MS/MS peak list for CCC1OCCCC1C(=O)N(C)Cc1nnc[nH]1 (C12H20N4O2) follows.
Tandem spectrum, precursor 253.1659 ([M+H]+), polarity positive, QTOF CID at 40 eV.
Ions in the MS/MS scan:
#mz,intensity
139.0625,2
114.0997,2
113.0855,100
95.0860,25
93.0698,2
82.0400,21
71.0496,11
70.0403,39
67.0544,2
CCS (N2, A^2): 155.1
